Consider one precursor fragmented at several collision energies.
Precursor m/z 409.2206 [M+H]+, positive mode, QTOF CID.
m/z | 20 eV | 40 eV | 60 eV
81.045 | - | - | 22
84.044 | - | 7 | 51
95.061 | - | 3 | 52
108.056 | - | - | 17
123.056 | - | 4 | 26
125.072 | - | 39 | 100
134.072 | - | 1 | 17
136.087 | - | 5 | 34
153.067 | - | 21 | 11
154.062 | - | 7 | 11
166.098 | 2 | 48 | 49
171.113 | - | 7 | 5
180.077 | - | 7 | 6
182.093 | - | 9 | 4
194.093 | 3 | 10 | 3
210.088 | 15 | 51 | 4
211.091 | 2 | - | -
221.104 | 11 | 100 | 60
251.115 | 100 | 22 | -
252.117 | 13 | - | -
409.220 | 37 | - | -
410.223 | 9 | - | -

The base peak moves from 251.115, C11H15N4O3+, at the lowest energy to 125.072, C6H9N2O+, at the highest.
- State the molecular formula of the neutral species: C18H28N6O5
- Output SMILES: CCOC(=O)N1CCN(Cc2nc3c(c(=O)n(C)c(=O)n3C)n2CCOC)CC1
